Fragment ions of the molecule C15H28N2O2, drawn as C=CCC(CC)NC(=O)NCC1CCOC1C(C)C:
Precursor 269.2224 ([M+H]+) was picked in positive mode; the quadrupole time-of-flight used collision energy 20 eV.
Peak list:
[83.0862,8] "C6H11+"
[100.1127,7] "C6H14N+"
[109.1018,45] "C8H13+"
[126.1286,4] "C8H16N+"
[127.1125,26] "C8H15O+"
[144.1393,100] "C8H18NO+"
[269.2228,27] "C15H29N2O2+"
Collision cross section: 166.3
